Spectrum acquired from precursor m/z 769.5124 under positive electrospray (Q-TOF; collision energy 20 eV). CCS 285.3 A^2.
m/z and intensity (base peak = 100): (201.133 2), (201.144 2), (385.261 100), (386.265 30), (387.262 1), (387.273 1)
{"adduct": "[2M+H]+", "formula": "C22H32N4O2", "smiles": "CCc1nn(-c2ccccc2)c(CC)c1CNC(=O)N1CC(C)C(C)(CO)C1"}
